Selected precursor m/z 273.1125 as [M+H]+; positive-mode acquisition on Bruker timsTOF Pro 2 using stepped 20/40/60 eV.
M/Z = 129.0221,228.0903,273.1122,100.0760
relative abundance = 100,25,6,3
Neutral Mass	272.1040
Candidate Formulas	C9H22ClN2O3P (-1.6 ppm), C14H18F2OS (+2.1 ppm), C11H17ClN4O2 (+4.5 ppm); 28 CHNOPSFCl formulas within 10 ppm
Formula	C11H17ClN4O2
Smiles	COC1CC(C(N)=O)N(Cc2c(Cl)cnn2C)C1
Name	(2S,4S)-1-[(4-chloro-1-methyl-1H-pyrazol-5-yl)methyl]-4-methoxypyrrolidine-2-carboxamide
